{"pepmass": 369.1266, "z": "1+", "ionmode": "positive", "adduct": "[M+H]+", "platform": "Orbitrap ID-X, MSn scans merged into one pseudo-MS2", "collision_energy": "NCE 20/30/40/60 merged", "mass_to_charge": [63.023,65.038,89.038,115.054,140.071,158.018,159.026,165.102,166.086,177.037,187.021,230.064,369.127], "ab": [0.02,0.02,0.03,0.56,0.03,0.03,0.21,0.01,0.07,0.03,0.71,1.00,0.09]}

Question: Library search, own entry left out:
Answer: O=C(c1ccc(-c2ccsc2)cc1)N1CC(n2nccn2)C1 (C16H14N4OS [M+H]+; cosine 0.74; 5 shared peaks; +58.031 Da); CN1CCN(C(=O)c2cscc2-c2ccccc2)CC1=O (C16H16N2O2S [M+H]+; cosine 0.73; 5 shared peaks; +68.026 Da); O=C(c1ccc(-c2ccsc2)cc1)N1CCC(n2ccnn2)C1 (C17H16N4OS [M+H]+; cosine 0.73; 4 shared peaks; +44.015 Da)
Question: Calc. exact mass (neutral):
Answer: 368.1195
Question: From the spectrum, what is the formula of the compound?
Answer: C20H20N2O3S
Question: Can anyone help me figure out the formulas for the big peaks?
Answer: 230.064 C13H12NOS+; 187.021 C11H7OS+; 166.086 C9H12NO2+; 159.026 C10H7S+; 140.071 C7H10NO2+
Question: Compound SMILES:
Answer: COc1cc(C)n(CCNC(=O)c2ccc(-c3ccsc3)cc2)c(=O)c1
